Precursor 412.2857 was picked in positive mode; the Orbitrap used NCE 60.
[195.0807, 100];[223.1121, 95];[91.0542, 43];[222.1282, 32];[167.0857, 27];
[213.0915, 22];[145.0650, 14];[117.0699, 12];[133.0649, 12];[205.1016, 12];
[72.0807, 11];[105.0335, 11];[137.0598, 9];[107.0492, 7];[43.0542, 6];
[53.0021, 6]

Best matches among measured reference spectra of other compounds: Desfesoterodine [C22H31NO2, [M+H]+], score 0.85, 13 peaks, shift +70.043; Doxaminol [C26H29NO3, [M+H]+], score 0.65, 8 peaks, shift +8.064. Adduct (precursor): [M+H]+. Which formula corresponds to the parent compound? C26H37NO3. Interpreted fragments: 223.1121 C16H15O+, 213.0915 C14H13O2+, 195.0807 C14H11O+, 167.0857 C13H11+, 145.0650 C10H9O+, 133.0649 C9H9O+, 117.0699 C9H9+, 91.0542 C7H7+. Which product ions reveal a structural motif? 107.0492 = hydroxybenzyl, 91.0542 = benzyl/tropylium. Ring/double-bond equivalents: 9. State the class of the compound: Benzene and substituted derivatives / Diphenylmethanes. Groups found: ester; alcohol; tertiary amine; benzene ring. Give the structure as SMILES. CC(C)C(=O)Oc1ccc(CO)cc1C(CCN(C(C)C)C(C)C)c1ccccc1. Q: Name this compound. Fesoterodine.
